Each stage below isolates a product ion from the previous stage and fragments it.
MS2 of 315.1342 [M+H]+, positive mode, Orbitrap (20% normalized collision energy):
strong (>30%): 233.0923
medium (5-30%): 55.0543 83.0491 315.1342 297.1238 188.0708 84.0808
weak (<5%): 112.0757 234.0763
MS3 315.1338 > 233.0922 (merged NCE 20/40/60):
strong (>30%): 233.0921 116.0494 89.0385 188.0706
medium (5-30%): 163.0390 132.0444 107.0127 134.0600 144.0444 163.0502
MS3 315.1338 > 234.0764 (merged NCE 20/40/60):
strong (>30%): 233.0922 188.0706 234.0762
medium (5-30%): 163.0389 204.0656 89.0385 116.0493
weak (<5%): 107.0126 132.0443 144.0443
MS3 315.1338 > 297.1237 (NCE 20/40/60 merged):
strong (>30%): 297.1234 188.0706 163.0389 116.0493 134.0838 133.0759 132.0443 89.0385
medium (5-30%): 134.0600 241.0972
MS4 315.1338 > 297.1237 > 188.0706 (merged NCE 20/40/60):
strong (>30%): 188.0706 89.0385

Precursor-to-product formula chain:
C17H19N2O4+ -(C5H6O)-> C12H13N2O3+
C17H19N2O4+ -(H2O)-> C17H17N2O3+ -(C6H7NO)-> C11H10NO2+
Assigned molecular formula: C17H18N2O4. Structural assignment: c1cc2c(cc1-c1cc(CNC(=O)C3CCC3)no1)OCCO2.
